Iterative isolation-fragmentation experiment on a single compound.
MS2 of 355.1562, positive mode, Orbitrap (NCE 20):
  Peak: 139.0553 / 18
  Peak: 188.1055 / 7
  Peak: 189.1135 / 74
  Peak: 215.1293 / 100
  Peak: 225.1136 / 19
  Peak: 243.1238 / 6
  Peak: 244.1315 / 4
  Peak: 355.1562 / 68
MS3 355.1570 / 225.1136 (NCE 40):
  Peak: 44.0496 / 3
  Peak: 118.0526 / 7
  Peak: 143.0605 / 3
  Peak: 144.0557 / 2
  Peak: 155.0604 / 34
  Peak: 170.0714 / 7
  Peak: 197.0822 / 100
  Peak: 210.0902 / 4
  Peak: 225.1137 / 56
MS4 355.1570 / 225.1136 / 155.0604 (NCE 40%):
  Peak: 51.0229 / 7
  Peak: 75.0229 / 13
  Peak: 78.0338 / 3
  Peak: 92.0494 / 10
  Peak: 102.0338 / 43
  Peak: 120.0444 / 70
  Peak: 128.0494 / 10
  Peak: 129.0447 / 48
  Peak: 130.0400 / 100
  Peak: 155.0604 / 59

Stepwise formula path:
C19H20FN4O2+, minus C6H7FO2 gives C13H13N4+, minus C3H6N2 gives C10H7N2+
ADDUCT	[M+H]+
FORMULA	C19H19FN4O2
SMILES	CCc1nc(-c2ccccc2NC(=O)C(C)Oc2ccccc2F)n[nH]1
NAME	N-[2-(3-ethyl-1H-1,2,4-triazol-5-yl)phenyl]-2-(2-fluorophenoxy)propanamide
